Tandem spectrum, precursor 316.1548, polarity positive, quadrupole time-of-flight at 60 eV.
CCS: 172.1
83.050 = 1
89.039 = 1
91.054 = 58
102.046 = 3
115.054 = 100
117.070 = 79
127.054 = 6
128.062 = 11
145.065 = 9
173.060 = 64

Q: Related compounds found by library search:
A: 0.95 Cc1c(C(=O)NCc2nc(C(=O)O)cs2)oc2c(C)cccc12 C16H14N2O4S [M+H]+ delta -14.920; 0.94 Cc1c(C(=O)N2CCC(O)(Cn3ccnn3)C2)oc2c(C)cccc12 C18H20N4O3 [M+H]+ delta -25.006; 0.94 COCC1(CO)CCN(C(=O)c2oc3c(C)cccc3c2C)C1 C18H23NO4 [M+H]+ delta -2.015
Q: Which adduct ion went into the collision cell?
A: [M+H]+
Q: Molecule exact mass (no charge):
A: 315.1471
Q: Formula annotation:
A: C18H21NO4
Q: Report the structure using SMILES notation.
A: Cc1c(C(=O)N2CCOC3COCCC32)oc2c(C)cccc12
